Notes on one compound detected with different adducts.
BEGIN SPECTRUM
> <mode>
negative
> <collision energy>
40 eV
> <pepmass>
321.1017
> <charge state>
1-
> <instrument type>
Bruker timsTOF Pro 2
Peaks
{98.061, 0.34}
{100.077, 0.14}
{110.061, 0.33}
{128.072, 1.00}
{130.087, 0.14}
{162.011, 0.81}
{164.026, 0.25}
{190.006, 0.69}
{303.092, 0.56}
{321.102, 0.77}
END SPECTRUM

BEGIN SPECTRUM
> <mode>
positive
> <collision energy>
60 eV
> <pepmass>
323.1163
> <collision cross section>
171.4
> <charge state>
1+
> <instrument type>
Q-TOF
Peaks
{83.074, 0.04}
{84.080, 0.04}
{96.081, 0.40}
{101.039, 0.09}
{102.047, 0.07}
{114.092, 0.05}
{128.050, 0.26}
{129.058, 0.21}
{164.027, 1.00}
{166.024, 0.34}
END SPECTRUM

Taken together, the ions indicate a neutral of 322.1090 from 321.1017 as [M-H]-; 322.1090 from 323.1163 as [M+H]+.
What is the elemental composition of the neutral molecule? C16H19ClN2O3. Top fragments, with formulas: from the [M-H]- precursor, 303.092 C16H16ClN2O2-, 190.006 C10H5ClNO-, 162.011 C9H5ClN-, 128.072 C6H10NO2-, 98.061 C5H8NO-. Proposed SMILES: O=C(Cc1c[nH]c2cccc(Cl)c12)N1CCCC(O)(CO)C1. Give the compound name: 2-(4-chloro-1H-indol-3-yl)-1-[3-hydroxy-3-(hydroxymethyl)piperidin-1-yl]ethan-1-one.
